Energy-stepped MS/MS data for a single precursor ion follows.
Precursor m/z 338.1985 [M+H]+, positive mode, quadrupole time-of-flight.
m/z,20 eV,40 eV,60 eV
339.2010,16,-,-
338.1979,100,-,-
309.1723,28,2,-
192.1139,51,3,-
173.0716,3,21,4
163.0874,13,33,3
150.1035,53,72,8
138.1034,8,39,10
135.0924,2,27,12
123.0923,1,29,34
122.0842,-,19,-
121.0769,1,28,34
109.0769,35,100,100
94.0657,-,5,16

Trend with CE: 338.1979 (C19H24N5O+) dominant early, 109.0769 (C6H9N2+) dominant late.
- What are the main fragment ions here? 309.1723 C18H21N4O+; 173.0716 C10H9N2O+; 150.1035 C8H12N3+; 138.1034 C7H12N3+; 135.0924 C8H11N2+; 123.0923 C7H11N2+; 122.0842 C7H10N2+; 121.0769 C7H9N2+
- Best-fit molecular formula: C19H23N5O
- SMILES: CCc1ccc(-c2noc(C3CNCC3c3cnn(C)c3C)n2)cc1
